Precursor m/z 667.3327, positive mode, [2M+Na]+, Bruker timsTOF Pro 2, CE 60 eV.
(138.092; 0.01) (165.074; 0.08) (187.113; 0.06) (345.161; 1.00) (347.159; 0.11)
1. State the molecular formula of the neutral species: C17H26N2O2S
2. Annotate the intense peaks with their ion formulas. 165.074 C10H13S+
3. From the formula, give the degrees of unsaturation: 6
4. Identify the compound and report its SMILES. CCSc1ccc(C(C)NC(=O)NCC2CCC(O)C2)cc1
